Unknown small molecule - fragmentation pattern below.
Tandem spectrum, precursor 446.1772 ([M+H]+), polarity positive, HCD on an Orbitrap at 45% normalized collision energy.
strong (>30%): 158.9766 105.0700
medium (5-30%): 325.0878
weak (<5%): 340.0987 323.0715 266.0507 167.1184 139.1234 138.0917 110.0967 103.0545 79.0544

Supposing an [M+H]+ ion, M works out to 446.1772 - 1.0073 = 445.1699 Da.
We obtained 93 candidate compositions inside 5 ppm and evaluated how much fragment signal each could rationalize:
C20H30ClFN3O3P +0.4 ppm, 100%
C18H26F2N5O4P +2.0 ppm, 100%
C24H29Cl2N3O +2.6 ppm, 100%
Candidate C24H29Cl2N3O preferred (+2.6 ppm, RDBE 11); candidates such as C18H26F2N5O4P achieve the same coverage only with more heteroatom kinds.
Here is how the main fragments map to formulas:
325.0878 C16H19Cl2N2O+, loss of C8H11N
158.9766 C7H5Cl2+, loss of C17H25N3O
138.0917 C8H12NO+, loss of C16H18Cl2N2
105.0700 C8H9+, loss of C16H21Cl2N3O
Annotation: Cc1ccc(CNC(=O)N2CCCC3(CCN(Cc4ccc(Cl)c(Cl)c4)C3)C2)cc1, C24H29Cl2N3O
Class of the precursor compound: Organoheterocyclic compounds > Azaspirodecane derivatives
